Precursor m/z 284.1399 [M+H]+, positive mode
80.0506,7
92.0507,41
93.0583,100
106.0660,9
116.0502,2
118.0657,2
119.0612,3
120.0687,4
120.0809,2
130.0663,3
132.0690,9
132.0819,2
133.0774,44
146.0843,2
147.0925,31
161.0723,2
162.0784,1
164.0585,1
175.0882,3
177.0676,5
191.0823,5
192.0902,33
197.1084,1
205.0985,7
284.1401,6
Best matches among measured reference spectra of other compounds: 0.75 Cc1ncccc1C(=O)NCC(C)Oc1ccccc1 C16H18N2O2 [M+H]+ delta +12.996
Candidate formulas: C9H17N9S (-0.5 ppm), C16H17N3O2 (+1.9 ppm), C8H21N5O4S (+4.2 ppm), C11H23FNO4P (-7.9 ppm); 21 CHNOPSFCl formulas within 10 ppm
What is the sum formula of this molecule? C16H17N3O2
Key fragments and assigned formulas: 192.0902 C10H12N2O2+, 147.0925 C9H11N2+, 133.0774 C8H9N2+, 132.0690 C8H8N2+, 106.0660 C7H8N+, 93.0583 C6H7N+, 92.0507 C6H6N+, 80.0506 C5H6N+
Proposed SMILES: Cc1ccc(NCc2cccnc2)cc1N1CCOC1=O
Give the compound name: 3-(2-methyl-5-{[(pyridin-3-yl)methyl]amino}phenyl)-1,3-oxazolidin-2-one
Instrument: Bruker timsTOF Pro 2
Which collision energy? 40 eV
CCS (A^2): 160.8
